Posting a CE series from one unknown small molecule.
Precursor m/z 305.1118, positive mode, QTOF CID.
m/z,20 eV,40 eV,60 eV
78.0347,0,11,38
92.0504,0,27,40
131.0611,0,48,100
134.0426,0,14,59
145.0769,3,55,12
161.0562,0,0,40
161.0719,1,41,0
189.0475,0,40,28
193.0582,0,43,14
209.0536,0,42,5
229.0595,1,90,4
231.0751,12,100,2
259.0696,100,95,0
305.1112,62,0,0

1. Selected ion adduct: [M+H]+
2. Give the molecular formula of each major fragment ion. 259.0696 C11H10F3N2O2+; 231.0751 C10H10F3N2O+; 229.0595 C10H8F3N2O+; 134.0426 C5H6F2NO+
3. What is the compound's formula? C13H15F3N2O3
4. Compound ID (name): ethyl 2-[2-(trifluoromethyl)morpholin-4-yl]pyridine-3-carboxylate
5. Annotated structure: CCOC(=O)c1cccnc1N1CCOC(C(F)(F)F)C1
